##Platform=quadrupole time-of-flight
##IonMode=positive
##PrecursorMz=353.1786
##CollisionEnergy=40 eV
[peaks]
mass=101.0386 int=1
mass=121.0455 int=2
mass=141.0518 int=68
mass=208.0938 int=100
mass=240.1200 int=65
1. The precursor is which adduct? [M+H]+
2. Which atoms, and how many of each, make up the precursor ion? C17H23F2N4O2+
3. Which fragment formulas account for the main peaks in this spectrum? 240.1200 C13H16F2NO+; 208.0938 C12H12F2N+; 141.0518 C8H7F2+
4. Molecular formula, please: C17H22F2N4O2
5. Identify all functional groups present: methoxy; tertiary amine; benzene ring; pyrrolidine; aryl fluoride
6. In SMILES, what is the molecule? C1C(OC)CC(c2n[nH]c(=O)n2CC)N1CCc1ccc(F)c(F)c1
